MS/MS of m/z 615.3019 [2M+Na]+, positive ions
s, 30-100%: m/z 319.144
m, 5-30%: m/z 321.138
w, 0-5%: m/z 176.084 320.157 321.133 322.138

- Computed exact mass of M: 296.1558
- Based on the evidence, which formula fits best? C15H24N2O2S
- Best-matching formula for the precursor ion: C30H48N4NaO4S2+
- Which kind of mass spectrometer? Bruker timsTOF Pro 2
- CE: stepped 20/40/60 eV
- CCS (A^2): 239.2
